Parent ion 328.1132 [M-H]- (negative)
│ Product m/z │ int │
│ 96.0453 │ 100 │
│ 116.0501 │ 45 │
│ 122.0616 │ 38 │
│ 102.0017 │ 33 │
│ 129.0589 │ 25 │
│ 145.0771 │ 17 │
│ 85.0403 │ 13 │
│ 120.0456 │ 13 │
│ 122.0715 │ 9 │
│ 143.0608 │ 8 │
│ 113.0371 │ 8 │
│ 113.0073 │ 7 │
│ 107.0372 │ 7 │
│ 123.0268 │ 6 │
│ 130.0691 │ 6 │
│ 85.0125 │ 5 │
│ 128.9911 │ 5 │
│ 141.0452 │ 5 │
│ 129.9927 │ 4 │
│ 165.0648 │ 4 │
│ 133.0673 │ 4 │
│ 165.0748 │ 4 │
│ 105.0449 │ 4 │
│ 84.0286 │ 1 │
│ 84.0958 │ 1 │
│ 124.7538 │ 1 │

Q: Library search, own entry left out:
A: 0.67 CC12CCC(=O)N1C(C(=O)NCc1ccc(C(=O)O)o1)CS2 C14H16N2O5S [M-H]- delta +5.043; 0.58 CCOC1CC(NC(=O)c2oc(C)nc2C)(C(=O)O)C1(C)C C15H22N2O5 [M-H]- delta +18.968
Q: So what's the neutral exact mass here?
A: 329.1198
Q: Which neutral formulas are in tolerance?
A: C12H22F2NO5P (+0.3 ppm), C17H19N3O2S (+2.1 ppm), C10H22ClFN5O2P (+6.4 ppm), C10H24N3O5PS (+9.3 ppm); 54 CHNOPSFCl formulas within 10 ppm
Q: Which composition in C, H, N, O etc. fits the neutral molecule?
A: C17H19N3O2S
Q: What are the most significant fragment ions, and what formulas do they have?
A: 122.0616 C7H8NO-, 116.0501 C8H6N-, 96.0453 C5H6NO-
Q: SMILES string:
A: CC12CCC(=O)N1C(C(=O)NCc1cc3ccccc3[nH]1)CS2
Q: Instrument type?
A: Bruker timsTOF Pro 2
Q: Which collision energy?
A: 60 eV
Q: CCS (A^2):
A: 184.1
